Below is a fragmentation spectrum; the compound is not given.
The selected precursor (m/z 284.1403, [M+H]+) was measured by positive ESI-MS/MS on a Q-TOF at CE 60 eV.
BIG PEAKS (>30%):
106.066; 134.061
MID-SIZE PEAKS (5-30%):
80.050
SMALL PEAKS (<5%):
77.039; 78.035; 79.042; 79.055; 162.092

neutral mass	283.1321
precursor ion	C16H18N3O2+
fragments	134.061 C8H8NO+, 106.066 C7H8N+, 80.050 C5H6N+, 79.042 C5H5N+
formula	C16H17N3O2
rdbe	10
smiles	O=C(NC1CCCOC1c1ccncc1)c1ccncc1
